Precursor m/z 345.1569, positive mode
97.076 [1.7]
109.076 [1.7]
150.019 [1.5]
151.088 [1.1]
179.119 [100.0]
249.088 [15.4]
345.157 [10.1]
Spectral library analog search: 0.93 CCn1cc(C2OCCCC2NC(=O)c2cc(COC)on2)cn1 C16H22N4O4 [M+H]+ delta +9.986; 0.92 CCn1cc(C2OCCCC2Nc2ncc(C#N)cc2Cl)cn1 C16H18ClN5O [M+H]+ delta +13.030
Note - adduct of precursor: [M+H]+
Candidate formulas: C17H20N4O4 (+3.4 ppm), C17H21ClN6 (-5.8 ppm), C14H30ClO5P (-6.7 ppm); 62 CHNOPSFCl formulas within 10 ppm
Which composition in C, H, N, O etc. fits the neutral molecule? C17H20N4O4
Annotate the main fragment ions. 249.088 C12H13N2O4+, 179.119 C10H15N2O+
Unsaturation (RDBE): 10
Output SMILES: CCn1cc(C2OCCCC2NC(=O)c2cccc([N+](=O)[O-])c2)cn1
Known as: N-[(2R,3S)-2-(1-ethyl-1H-pyrazol-4-yl)oxan-3-yl]-3-nitrobenzamide
Instrument: Bruker timsTOF Pro 2
Energy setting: 20 eV
CCS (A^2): 185.2
